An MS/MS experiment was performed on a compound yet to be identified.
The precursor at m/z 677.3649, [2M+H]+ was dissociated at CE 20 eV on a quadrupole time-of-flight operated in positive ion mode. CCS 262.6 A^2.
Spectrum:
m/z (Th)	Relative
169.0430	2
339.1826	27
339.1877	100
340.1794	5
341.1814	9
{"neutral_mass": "338.1776", "precursor_ion": "C32H53N8O4S2+", "formula": "C16H26N4O2S", "groups": "amide; thiazole", "smiles": "CCNc1nc(C)c(C(=O)NCCNC(=O)CC2CCCC2)s1"}
